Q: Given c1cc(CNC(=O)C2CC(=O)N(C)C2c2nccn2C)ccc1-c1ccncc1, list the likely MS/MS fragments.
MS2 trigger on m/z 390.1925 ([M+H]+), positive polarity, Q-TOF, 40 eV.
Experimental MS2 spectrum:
  83.0608   19 = C4H7N2+
  98.0604   18 = C5H8NO+
  121.0764   23 = C7H9N2+
  124.0397   5 = C6H6NO2+
  124.0876   15 = C6H10N3+
  149.0716   38 = C8H9N2O+
  167.0733   5 = C12H9N+
  168.0816   100 = C12H10N+
  175.0510   5 = C9H7N2O2+
  178.0980   13 = C9H12N3O+
  180.1140   13 = C9H14N3O+
  191.0696   5 = C9H9N3O2+
  206.0931   13 = C10H12N3O2+
  211.0873   13 = C13H11N2O+
  308.1401   4 = C18H18N3O2+
  359.1512   6 = C21H19N4O2+
Collision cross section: 207.8
